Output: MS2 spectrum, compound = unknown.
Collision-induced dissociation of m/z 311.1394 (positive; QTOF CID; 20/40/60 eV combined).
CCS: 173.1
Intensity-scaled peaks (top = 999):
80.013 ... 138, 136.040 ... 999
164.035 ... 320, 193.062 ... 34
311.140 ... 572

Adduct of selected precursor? [M+H]+. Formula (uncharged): C18H18N2O3. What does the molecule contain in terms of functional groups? amide; benzene ring; pyridine; pyrrolidine. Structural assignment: O=C(c1ccc2c(n1)OCCO2)N1CCC(c2ccccc2)C1.
